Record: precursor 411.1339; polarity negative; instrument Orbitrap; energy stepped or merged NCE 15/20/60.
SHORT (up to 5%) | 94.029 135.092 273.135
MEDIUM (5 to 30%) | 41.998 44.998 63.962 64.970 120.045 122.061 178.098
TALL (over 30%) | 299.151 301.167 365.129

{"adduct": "[M+HCOO]-", "formula": "C16H22N4O4S", "smiles": "CC(C)Nc1ccc(C(=O)N2CC3(C2)C(C(N)=O)CCS3(=O)=O)cn1"}
